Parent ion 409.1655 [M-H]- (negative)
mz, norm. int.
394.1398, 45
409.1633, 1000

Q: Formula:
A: C24H26O6
Q: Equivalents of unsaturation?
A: 12
Q: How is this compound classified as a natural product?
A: Shikimates and Phenylpropanoids / Xanthones
Q: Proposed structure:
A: COc1c(O)cc2c(=O)c3c(O)cc(O)c(CC=C(C)C)c3oc2c1CC=C(C)C
Q: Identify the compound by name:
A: Cratoxyarborenone E
Q: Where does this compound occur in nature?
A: Cratoxylum sumatranum, Cratoxylum arborescens
Q: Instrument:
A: Orbitrap ID-X
Q: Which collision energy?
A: NCE 20%
